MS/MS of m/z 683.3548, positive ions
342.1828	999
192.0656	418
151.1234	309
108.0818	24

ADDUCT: [2M+H]+
FORMULA: C19H23N3O3
FRAGMENTS: 342.1828 C19H24N3O3+; 192.0656 C10H10NO3+; 151.1234 C9H15N2+
RDBE: 10
SMILES: O=C(c1cc(NC(=O)CC)ccc1O)N1CCC(n2cccc2)CC1
NAME: N-{4-hydroxy-3-[4-(1H-pyrrol-1-yl)piperidine-1-carbonyl]phenyl}propanamide
INSTRUMENT: Bruker timsTOF Pro 2
COLLISION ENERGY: 40 eV
CCS: 264.4
